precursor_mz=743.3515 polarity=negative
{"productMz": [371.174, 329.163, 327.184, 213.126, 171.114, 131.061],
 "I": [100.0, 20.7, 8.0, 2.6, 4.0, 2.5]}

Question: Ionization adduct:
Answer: [2M-H]-
Question: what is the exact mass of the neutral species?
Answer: 372.1798
Question: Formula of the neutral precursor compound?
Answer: C19H24N4O4
Question: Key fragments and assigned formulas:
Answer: 329.163 C17H21N4O3-, 327.184 C18H23N4O2-, 171.114 C8H15N2O2-
Question: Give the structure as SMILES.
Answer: CC(=O)N(CC(=O)O)C1CCCN(C(=O)Cc2cn3ccccc3n2)CC1
Question: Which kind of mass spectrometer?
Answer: Bruker timsTOF Pro 2
Question: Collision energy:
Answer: 20/40/60 eV combined
Question: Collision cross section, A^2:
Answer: 257.3
